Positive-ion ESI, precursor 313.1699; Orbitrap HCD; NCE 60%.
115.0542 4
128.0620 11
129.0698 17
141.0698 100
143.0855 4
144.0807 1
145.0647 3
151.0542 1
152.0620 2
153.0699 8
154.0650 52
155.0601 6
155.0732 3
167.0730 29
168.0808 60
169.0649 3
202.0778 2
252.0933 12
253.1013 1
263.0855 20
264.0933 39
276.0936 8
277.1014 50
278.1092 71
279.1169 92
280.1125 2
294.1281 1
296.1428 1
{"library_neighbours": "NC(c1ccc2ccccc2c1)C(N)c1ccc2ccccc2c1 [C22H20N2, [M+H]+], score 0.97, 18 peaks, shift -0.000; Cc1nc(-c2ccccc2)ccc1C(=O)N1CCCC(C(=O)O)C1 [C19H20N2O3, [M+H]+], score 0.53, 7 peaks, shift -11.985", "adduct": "[M+H]+", "formula": "C22H20N2", "fragments": "279.1169 C22H15+; 278.1092 C22H14+; 141.0698 C11H9+", "smiles": "NC(c1cccc2ccccc12)C(N)c1cccc2ccccc12"}
